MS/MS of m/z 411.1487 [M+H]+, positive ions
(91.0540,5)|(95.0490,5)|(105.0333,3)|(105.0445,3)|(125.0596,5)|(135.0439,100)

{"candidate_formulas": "C21H22N4O3S (+0.4 ppm), C22H15FN8 (+2.6 ppm), C14H24F5N2O4P (+5.0 ppm); 90 CHNOPSFCl formulas within 5 ppm", "formula": "C21H22N4O3S", "fragments": "135.0439 C8H7O2+; 105.0333 C7H5O+; 95.0490 C6H7O+; 91.0540 C7H7+", "diagnostic_ions": "135.0439 = methylenedioxybenzyl or methoxybenzoyl, 105.0333 = benzoyl", "smiles": "CCn1c(CNC(=O)c2ccc(OC)cc2)nnc1SCC(=O)c1ccccc1", "instrument": "Orbitrap ID-X", "collision_energy": "NCE 60%"}
